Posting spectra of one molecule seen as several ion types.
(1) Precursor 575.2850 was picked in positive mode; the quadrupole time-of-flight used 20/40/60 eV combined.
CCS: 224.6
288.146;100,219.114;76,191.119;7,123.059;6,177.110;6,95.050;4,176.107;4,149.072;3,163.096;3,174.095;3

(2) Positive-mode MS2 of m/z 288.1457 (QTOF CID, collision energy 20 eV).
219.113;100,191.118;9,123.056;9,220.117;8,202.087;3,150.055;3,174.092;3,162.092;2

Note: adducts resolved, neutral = 287.1389 from 575.2850 as [2M+H]+, 287.1384 from 288.1457 as [M+H]+.
{"formula": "C14H17N5O2", "fragments": "from the [M+H]+ precursor, 219.113 C12H15N2O2+; 202.087 C12H12NO2+; 191.118 C11H15N2O+; 150.055 C8H8NO2+; 123.056 C6H7N2O+", "smiles": "C(=O)(c1ccc(Cn2ccnn2)o1)N1CC2CCC2(N)C1", "name": "rac-(1R,5S)-3-{5-[(1H-1,2,3-triazol-1-yl)methyl]furan-2-carbonyl}-3-azabicyclo[3.2.0]heptan-1-amine"}
